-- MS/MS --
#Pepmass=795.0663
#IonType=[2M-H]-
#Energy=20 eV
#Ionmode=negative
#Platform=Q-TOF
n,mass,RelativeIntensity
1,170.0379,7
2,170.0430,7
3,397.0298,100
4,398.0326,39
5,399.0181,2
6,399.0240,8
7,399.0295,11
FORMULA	C16H16Cl2N4O2S
FRAGMENTS	397.0298 C16H15Cl2N4O2S-
SMILES	O=C(Nc1nnc(C2CCCO2)s1)NC1CC1c1c(Cl)cccc1Cl
